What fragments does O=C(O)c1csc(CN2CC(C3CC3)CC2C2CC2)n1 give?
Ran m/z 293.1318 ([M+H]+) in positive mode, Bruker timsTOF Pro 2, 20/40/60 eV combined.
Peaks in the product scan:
Tall: 164.1439 [C11H18N+]
Medium: 293.1325 [C15H21N2O2S+] 81.0705 [C6H9+] 79.0548 [C6H7+]
Short: 77.0392 [C6H5+] 93.0704 [C7H9+] 91.0549 [C7H7+] 122.0969 [C8H12N+] 80.0520
CCS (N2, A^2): 169.4
